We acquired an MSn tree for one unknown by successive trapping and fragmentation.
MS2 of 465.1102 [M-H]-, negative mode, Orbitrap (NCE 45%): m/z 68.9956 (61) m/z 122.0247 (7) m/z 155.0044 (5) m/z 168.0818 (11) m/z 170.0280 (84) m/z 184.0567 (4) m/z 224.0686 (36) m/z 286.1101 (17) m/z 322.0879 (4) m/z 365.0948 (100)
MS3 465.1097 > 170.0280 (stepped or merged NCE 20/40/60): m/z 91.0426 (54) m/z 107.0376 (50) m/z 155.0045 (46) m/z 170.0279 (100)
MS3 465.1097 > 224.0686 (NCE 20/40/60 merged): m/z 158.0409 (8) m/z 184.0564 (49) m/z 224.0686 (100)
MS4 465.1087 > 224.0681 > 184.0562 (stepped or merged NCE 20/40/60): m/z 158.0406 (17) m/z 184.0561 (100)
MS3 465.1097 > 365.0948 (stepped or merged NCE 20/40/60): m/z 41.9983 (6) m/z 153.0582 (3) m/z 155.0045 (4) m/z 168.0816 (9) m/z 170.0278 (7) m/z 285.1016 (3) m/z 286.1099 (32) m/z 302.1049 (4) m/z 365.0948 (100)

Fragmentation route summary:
C22H20F3N2O4S- -(C15H12F3NO2)-> C7H8NO2S-
C22H20F3N2O4S- -(C10H11NO4S)-> C12H9F3N- -(F2H2)-> C12H7FN-
Formula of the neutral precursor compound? C22H21F3N2O4S
Putative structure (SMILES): c1cccc(-c2c(C)c(C(=O)Nc3ccc(S(C)(=O)=O)cc3)cn2CCO)c1C(F)(F)F
What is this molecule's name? Esaxerenone
